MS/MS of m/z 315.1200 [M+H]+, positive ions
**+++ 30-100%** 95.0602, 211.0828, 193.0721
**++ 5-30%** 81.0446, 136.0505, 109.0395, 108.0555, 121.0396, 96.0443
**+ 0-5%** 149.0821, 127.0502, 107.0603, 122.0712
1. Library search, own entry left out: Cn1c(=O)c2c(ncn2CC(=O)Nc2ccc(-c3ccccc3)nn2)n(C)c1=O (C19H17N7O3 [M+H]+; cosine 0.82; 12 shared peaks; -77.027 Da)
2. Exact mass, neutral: 314.1127
3. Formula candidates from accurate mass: C14H14N6O3 (0.0 ppm), C9H15ClN10O (+2.7 ppm), C12H24FO4PS (+3.3 ppm), C13H27ClO2S2 (-4.4 ppm); 28 CHNOPSFCl formulas within 5 ppm
4. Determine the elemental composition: C14H14N6O3
5. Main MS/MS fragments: 193.0721 C8H9N4O2+, 121.0396 C6H5N2O+, 95.0602 C5H7N2+
6. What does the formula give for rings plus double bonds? 11
7. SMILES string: Cn1c(=O)c2c(ncn2CC(=O)Nc2ccncc2)n(C)c1=O
8. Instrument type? Orbitrap ID-X
9. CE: NCE 60%
